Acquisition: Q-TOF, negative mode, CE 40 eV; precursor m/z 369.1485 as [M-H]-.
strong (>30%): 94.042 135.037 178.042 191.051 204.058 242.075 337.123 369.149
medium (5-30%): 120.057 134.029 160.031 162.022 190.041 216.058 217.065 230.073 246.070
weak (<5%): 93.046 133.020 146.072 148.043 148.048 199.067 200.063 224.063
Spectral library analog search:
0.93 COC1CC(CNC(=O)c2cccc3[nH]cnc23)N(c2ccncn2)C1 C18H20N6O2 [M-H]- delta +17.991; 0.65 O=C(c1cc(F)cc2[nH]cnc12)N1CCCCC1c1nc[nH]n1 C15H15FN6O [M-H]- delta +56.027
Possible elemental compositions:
C18H19FN6O2 (+1.1 ppm), C21H18N6O (+4.2 ppm), C13H22N8O3S (+6.0 ppm), C8H22F4N8O2S (+9.5 ppm); 86 CHNOPSFCl formulas within 10 ppm
Elemental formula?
C18H19FN6O2
Interpreted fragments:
337.123 C17H14FN6O-, 178.042 C8H5FN3O-, 135.037 C7H4FN2-
Structure, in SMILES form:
c1c(F)cc(C(=O)NCC2CC(OC)CN2c2ccncn2)c2nc[nH]c12
Exam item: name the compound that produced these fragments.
6-fluoro-N-{[(2S,4S)-4-methoxy-1-(pyrimidin-4-yl)pyrrolidin-2-yl]methyl}-1H-1,3-benzodiazole-4-carboxamide
